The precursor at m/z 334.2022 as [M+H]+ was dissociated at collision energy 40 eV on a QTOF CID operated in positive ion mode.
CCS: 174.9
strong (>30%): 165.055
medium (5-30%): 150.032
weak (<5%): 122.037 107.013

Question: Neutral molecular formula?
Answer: C19H27NO4
Question: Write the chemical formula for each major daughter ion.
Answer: 165.055 C9H9O3+, 150.032 C8H6O3+
Question: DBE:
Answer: 7
Question: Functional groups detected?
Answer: amide, alcohol, methoxy, benzene ring, pyrrolidine
Question: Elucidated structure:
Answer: COc1cccc(OC)c1C(=O)N1CCCC1C1CCCCC1O
